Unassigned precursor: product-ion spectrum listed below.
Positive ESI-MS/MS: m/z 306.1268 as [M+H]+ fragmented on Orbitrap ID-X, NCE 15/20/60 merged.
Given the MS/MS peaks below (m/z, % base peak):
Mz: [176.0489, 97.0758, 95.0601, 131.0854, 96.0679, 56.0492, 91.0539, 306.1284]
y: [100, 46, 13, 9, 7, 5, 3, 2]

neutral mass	305.1198
precursor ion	C15H20N3O2S+
fragments	176.0489 C5H10N3O2S+, 97.0758 C5H9N2+, 95.0601 C5H7N2+
diagnostic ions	91.0539 = benzyl/tropylium
formula	C15H19N3O2S
rdbe	8
groups	sulfonamide; benzene ring; pyrazole
smiles	c12ccc(C)cc1CCC2NS(=O)(=O)c1c(C)cnn1C
